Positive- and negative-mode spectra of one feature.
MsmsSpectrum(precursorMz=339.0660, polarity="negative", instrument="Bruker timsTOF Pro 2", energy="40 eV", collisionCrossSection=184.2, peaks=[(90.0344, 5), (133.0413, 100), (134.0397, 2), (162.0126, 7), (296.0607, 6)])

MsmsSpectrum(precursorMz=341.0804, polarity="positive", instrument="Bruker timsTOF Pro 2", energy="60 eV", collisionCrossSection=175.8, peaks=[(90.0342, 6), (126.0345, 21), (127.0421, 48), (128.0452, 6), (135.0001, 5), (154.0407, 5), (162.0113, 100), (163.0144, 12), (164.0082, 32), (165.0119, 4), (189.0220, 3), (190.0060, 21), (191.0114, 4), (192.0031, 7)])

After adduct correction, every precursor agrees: 340.0733 from 339.0660 as [M-H]-, 340.0731 from 341.0804 as [M+H]+.
{"formula": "C17H13ClN4O2", "fragments": "from the [M-H]- precursor, 296.0607 C16H11ClN3O-; 162.0126 C9H5ClN-; 133.0413 C7H5N2O-; 90.0344 C6H4N-", "smiles": "O=C(Nc1cccc(NC(N)=O)c1)c1cc(Cl)cc2cccnc12"}
